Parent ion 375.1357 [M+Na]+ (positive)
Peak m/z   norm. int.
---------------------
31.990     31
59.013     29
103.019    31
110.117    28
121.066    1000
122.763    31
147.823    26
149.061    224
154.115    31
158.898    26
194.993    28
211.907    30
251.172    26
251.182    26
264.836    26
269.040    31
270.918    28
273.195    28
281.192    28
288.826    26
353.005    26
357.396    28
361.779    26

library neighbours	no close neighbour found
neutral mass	352.1457
candidate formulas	C17H24N2O4S (+2.3 ppm), C15H26F2N2OS2 (+2.9 ppm), C22H24O2S (-9.1 ppm), C15H23F3N2O2S (+9.2 ppm); 71 CHNOPSFCl formulas within 10 ppm
formula	C17H24N2O4S
precursor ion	C17H24N2NaO4S+
rdbe	7
smiles	CS(=O)(=O)N1CCC(NC(=O)C2(c3ccccc3OC)CC2)CC1
instrument	Bruker timsTOF Pro 2
collision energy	60 eV
ccs	188.4
